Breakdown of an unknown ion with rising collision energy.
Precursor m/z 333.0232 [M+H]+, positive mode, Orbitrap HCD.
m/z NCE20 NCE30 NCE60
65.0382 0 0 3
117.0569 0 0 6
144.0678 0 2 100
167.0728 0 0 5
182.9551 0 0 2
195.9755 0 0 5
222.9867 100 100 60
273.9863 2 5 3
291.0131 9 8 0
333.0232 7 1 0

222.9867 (C9H8BrN2+) is most intense at low collision energy but is overtaken by 144.0678 (C9H8N2+) at high collision energy.
1. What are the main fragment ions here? 222.9867 C9H8BrN2+; 144.0678 C9H8N2+
2. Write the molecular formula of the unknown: C15H13BrN2O2
3. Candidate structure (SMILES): CC(=O)N1N=C(c2ccc(Br)cc2)CC1c1ccco1
4. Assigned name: 1-acetyl-3-(4-bromophenyl)-5-(2-furyl)-4,5-dihydro-1H-pyrazole
